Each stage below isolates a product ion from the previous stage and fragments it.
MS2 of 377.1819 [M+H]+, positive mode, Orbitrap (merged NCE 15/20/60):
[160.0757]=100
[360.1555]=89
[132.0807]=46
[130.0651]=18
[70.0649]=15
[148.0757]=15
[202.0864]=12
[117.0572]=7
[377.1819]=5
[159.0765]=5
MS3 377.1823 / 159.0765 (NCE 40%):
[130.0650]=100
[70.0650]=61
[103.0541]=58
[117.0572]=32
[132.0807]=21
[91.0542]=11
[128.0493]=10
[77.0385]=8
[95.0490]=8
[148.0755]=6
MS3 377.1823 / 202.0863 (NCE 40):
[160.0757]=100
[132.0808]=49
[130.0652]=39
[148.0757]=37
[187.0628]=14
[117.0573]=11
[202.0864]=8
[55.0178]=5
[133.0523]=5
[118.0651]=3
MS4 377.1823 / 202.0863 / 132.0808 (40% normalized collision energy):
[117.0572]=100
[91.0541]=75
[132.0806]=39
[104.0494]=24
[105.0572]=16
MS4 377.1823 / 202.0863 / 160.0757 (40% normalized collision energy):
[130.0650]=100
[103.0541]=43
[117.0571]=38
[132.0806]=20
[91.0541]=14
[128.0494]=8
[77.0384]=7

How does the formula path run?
C18H25N4O5+, minus C12H14N2O2 gives C6H11N2O3+
C18H25N4O5+, minus C6H13N3O3 gives C12H12NO2+, minus C3H2O2 gives C9H10N+
C18H25N4O5+, minus C6H13N3O3 gives C12H12NO2+, minus C2H2O gives C10H10NO+
{"formula": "C18H24N4O5", "class": "Amino acids, peptides, and analogues", "smiles": "COc1cccc2ccn(CCC(=O)NC(CCCNC(N)=O)C(=O)O)c12"}
